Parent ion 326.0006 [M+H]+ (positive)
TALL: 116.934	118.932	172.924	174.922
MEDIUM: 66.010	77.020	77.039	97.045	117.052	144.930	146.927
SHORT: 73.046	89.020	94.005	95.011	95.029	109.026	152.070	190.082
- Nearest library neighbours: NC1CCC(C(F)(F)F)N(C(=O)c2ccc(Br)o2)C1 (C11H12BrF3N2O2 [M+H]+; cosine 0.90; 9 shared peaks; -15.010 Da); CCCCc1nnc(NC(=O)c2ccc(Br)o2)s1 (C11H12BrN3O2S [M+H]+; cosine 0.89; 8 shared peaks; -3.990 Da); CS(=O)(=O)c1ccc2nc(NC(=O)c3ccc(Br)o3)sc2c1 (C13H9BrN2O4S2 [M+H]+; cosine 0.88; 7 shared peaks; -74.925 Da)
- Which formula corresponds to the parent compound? C11H11BrF3NO2
- Fragment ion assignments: 172.924 C5H2BrO2+, 116.934 C3H2Br+, 77.020 C3H3F2+
- Neutral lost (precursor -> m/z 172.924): C6H10F3N
- Present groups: amide, piperidine, furan, trifluoromethyl, aryl bromide
- SMILES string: O=C(c1ccc(Br)o1)N1CCCC(C(F)(F)F)C1
- Instrument: Bruker timsTOF Pro 2
- Energy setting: 60 eV
- Collision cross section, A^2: 154.7
